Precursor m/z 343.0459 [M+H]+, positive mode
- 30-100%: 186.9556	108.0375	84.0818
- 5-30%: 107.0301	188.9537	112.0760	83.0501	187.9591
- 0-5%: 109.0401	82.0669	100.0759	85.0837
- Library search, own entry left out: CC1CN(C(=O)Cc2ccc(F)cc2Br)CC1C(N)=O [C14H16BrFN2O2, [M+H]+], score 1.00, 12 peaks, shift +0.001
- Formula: C14H16BrFN2O2
- Interpret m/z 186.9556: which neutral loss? C7H12N2O2
- Any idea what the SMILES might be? CC1CN(C(=O)Cc2cc(F)ccc2Br)CC1C(N)=O
- Record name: (3S,4S)-1-[2-(2-bromo-5-fluorophenyl)acetyl]-4-methylpyrrolidine-3-carboxamide
- Instrument: Bruker timsTOF Pro 2
- Which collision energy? 60 eV
- Collision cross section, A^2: 166.0
